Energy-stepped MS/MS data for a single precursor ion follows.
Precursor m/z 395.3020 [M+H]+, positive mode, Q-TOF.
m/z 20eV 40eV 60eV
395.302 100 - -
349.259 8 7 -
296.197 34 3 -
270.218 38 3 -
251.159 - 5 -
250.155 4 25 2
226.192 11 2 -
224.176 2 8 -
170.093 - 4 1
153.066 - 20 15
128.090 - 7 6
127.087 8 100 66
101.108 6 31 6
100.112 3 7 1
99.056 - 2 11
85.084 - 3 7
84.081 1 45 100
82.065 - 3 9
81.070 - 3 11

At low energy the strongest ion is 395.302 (C21H39N4O3+), but at high energy 84.081 (C5H10N+) outgrows it.
FORMULA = C21H38N4O3
NAME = rac-4-[(cyclohexylcarbamoyl)amino]-N-[(1R,2R)-2-ethoxycyclohexyl]piperidine-1-carboxamide
SMILES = C1CCCCC1NC(=O)NC1CCN(C(=O)NC2CCCCC2OCC)CC1
